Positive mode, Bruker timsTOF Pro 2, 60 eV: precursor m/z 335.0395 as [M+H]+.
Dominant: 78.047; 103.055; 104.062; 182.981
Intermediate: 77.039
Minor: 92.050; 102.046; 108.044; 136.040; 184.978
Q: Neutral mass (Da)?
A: 334.0317
Q: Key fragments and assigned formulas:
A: 182.981 C8H8Br+, 104.062 C8H8+, 103.055 C8H7+
Q: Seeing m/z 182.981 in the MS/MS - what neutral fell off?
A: C7H8N2O2
Q: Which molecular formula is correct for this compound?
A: C15H15BrN2O2
Q: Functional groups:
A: amide, benzene ring, pyridine, aryl bromide
Q: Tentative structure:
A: Cc1cc(=O)c(C(=O)NCc2ccc(Br)cc2C)c[nH]1
